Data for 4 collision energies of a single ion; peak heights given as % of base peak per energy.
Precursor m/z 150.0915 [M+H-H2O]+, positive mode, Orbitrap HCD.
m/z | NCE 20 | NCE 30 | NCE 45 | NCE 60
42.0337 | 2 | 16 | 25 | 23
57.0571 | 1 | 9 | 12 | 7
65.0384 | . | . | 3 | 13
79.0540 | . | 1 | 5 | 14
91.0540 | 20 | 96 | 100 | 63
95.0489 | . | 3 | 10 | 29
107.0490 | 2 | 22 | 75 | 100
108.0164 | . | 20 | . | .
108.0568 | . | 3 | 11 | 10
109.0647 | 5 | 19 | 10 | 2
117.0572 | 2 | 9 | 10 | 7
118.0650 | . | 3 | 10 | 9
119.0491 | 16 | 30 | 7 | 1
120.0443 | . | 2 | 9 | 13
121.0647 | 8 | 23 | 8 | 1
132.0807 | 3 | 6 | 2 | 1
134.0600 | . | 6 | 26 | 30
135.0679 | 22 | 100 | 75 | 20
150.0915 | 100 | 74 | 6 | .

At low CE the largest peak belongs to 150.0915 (C9H12NO+); by high CE, 107.0490 (C7H7O+) is largest.
Q: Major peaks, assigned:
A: 135.0679 C8H9NO+, 134.0600 C8H8NO+, 121.0647 C8H9O+, 119.0491 C8H7O+, 109.0647 C7H9O+, 108.0568 C7H8O+, 107.0490 C7H7O+, 95.0489 C6H7O+
Q: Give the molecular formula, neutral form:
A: C9H13NO2
Q: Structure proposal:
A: CNCC(O)c1ccc(O)cc1
Q: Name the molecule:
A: (-)-Synephrine
